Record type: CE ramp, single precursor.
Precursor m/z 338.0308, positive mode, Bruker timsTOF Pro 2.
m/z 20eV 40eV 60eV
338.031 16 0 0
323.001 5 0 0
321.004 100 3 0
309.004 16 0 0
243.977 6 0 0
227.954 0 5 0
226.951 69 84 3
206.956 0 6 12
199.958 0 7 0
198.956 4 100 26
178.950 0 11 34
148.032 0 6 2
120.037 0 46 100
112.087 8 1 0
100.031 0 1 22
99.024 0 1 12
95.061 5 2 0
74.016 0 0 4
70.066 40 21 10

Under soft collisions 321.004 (C14H11BrFN2O+) leads; under hard collisions 120.037 (C8H5F+) leads.
1. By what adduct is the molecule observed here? [M+H]+
2. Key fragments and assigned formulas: 321.004 C14H11BrFN2O+; 309.004 C13H11BrFN2O+; 198.956 C8H5BrF+; 120.037 C8H5F+; 70.066 C4H8N+
3. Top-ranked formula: C14H13BrFN3O
4. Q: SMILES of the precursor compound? NC1(c2noc(C=Cc3cc(Br)ccc3F)n2)CCC1
